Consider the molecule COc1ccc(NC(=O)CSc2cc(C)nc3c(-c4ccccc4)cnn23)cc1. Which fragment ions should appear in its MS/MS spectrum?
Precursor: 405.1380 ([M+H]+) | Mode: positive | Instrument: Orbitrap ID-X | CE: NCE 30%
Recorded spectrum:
164.0706:71[C9H10NO2+] 226.0978:127 242.0749:515[C13H12N3S+] 254.0750:121[C14H12N3S+] 256.0905:288[C14H14N3S+] 282.0700:999[C15H12N3OS+] 331.1555:867 405.1383:514[C22H21N4O2S+]
